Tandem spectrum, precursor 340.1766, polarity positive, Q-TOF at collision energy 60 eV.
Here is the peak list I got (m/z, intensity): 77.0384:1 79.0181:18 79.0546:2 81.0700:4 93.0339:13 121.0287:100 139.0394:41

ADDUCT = [M+H]+
FRAGMENTS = 139.0394 C7H7O3+, 121.0287 C7H5O2+, 79.0181 C5H3O+
FORMULA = C17H25NO6
RDBE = 6
SMILES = Cc1oc(CN(C)C(=O)C(C)OCC2CCCCO2)cc1C(=O)O
